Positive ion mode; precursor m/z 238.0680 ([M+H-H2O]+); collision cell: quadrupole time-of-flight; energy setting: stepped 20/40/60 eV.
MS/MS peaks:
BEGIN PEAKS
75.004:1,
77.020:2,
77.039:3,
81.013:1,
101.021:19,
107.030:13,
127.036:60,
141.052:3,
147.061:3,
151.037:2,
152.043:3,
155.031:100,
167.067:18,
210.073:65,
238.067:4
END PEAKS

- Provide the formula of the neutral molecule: C12H11F2NO3
- Which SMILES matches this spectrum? Cc1cc(F)c(C(=O)NC2(C(=O)O)CC2)cc1F
